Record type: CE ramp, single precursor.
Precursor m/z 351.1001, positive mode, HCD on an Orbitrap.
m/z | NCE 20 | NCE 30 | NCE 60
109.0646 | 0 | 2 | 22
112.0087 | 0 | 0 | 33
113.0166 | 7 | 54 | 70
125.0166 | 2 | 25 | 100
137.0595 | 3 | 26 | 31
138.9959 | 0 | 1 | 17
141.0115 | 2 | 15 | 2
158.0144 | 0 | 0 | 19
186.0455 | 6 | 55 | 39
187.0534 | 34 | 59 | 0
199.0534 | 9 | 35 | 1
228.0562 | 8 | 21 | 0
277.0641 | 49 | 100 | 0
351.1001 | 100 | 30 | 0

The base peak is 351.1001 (C16H19N2O5S+) when the collision energy is low and 125.0166 (C5H5N2S+) when it is high.
Name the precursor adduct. [M+H]+. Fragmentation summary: 277.0641 C13H13N2O3S+, 228.0562 C9H12N2O3S+, 199.0534 C8H11N2O2S+, 187.0534 C7H11N2O2S+, 186.0455 C7H10N2O2S+, 158.0144 C5H6N2O2S+, 141.0115 C5H5N2OS+, 138.9959 C5H3N2OS+. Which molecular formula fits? C16H18N2O5S. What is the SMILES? CCOC(=O)Cc1csc(NC(=O)COc2ccc(OC)cc2)n1.
